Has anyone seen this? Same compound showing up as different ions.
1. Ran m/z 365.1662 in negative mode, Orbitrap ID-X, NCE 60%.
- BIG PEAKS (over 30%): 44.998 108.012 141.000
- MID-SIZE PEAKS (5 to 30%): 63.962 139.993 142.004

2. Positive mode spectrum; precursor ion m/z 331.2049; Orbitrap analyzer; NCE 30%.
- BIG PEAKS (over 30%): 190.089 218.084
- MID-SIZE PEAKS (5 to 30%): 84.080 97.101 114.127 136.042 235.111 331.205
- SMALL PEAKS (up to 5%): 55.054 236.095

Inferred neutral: 330.1968 from 365.1662 as [M+Cl]-, 330.1976 from 331.2049 as [M+H]+
FORMULA	C16H30N2O3S
FRAGMENTS	from the [M+H]+ precursor, 218.084 C9H16NO3S+, 190.089 C8H16NO2S+, 136.042 C4H10NO2S+, 114.127 C7H16N+, 97.101 C7H13+
SMILES	CCCS(=O)(=O)N1CCC(C(=O)NC2CCCCC2C)CC1
